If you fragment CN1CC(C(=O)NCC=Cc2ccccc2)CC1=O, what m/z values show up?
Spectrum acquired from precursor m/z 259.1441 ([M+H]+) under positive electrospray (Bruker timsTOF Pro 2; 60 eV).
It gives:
91.0543 | 58 / 98.0616 | 4 / 102.0478 | 2 / 115.0547 | 100 / 117.0697 | 18
